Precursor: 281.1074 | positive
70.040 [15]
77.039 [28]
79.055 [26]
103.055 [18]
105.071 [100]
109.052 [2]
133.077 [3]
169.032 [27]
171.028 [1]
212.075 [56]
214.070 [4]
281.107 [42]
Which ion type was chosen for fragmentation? [M+H]+
Molecular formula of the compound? C12H16N4O2S
What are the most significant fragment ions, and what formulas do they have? 212.075 C10H14NO2S+; 169.032 C8H9O2S+; 105.071 C8H9+; 103.055 C8H7+; 77.039 C6H5+
Suggested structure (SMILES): Cc1ccc(S(=O)(=O)NCCn2cncn2)cc1C
Instrument: Bruker timsTOF Pro 2
Energy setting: stepped 20/40/60 eV
Collision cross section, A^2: 166.0
